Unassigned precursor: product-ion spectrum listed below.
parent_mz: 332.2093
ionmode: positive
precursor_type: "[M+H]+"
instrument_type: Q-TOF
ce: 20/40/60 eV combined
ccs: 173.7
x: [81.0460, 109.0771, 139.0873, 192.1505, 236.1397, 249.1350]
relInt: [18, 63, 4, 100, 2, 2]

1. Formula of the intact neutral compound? C17H25N5O2
2. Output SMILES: CCn1nccc1CN1CCCCC1c1nnc(C2CCCO2)o1
